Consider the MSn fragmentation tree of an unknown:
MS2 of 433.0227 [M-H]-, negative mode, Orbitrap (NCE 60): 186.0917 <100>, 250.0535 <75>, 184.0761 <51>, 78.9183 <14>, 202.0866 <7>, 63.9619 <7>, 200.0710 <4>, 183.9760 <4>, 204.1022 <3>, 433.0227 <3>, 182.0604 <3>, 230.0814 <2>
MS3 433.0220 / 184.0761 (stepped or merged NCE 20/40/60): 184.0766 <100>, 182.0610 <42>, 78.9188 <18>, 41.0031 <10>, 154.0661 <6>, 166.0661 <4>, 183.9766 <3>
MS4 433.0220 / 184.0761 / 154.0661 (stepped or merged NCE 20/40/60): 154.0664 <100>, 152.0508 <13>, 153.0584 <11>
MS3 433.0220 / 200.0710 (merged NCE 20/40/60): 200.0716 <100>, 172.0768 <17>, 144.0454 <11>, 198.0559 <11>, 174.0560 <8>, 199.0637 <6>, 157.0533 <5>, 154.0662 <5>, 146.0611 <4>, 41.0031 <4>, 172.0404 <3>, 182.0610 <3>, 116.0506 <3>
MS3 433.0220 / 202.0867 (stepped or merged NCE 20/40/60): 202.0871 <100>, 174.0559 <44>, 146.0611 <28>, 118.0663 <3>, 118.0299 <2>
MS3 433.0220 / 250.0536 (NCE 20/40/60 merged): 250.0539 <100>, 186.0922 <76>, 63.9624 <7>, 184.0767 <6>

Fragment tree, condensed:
C19H18BrN2O3S-, minus C7H8BrNO2S gives C12H10NO-, minus CH2O gives C11H8N-
C19H18BrN2O3S-, minus C7H6BrN gives C12H12NO3S-
1. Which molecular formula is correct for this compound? C19H19BrN2O3S
2. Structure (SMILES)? Cc1cc(Br)ccc1NS(=O)(=O)c1cc2c3c(c1)CCC(=O)N3CCC2
